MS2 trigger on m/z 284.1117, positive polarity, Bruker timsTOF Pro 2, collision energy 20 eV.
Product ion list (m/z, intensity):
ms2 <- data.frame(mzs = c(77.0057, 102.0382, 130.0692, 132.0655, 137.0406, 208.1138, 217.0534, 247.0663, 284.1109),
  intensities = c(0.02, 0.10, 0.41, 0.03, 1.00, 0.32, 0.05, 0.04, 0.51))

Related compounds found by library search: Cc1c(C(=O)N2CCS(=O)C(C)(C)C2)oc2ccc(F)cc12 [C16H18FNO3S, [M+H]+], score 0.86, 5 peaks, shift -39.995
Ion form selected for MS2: [M+H]+
Composition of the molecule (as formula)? C14H18FNO2S
Can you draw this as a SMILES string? Cc1cc(C(=O)N2CCS(=O)C(C)(C)C2)ccc1F
